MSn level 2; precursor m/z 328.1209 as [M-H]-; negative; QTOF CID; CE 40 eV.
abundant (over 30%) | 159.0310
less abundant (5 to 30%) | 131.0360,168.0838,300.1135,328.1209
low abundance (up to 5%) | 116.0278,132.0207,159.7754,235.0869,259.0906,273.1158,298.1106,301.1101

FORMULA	C19H15N5O
NAME	5-(4-methylphenyl)-N-{1H-pyrazolo[3,4-b]pyridin-5-yl}pyridine-3-carboxamide
SMILES	Cc1ccc(-c2cncc(C(=O)Nc3cnc4[nH]ncc4c3)c2)cc1
